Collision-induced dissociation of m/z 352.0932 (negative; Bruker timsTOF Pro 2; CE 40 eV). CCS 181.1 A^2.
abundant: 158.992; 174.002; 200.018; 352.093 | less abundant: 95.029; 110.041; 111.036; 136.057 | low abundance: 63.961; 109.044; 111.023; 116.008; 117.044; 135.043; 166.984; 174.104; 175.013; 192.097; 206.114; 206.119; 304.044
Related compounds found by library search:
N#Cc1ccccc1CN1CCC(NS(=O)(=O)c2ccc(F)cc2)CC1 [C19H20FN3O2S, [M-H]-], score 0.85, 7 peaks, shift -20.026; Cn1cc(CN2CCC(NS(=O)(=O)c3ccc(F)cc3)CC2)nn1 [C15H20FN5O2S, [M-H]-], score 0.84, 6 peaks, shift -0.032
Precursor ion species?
[M-H]-
Which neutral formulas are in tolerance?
C16H17F2N3O2S (-1.4 ppm), C8H22ClFN5O5P (-7.5 ppm), C10H20ClN7O3S (-9.1 ppm); 97 CHNOPSFCl formulas within 10 ppm
Based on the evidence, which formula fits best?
C16H17F2N3O2S
Composition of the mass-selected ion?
C16H16F2N3O2S-
Note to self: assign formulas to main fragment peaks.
200.018 C8H7FNO2S-, 158.992 C6H4FO2S-, 136.057 C8H7FN-, 111.036 C5H4FN2-, 110.041 C6H5FN-
Candidate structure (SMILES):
O=S(=O)(NC1CCN(c2ncccc2F)CC1)c1ccc(F)cc1
